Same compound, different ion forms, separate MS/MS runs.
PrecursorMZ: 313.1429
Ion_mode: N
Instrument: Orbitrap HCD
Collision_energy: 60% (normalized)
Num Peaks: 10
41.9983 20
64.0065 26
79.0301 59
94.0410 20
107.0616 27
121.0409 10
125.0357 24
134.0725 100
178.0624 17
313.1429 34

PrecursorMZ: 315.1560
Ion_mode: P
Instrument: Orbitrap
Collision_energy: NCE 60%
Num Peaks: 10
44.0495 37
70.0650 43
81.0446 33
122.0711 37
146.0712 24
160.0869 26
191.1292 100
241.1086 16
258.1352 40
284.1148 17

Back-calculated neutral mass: 314.1502 from 313.1429 as [M-H]-; 314.1487 from 315.1560 as [M+H]+.
formula	C15H18N6O2
fragments	from the [M+H]+ precursor, 191.1292 C10H15N4+, 122.0711 C6H8N3+, 81.0446 C4H5N2+, 70.0650 C4H8N+, 44.0495 C2H6N+
smiles	Cn1c(=O)cc(N2CC3CN(c4ccncn4)CC3C2)[nH]c1=O
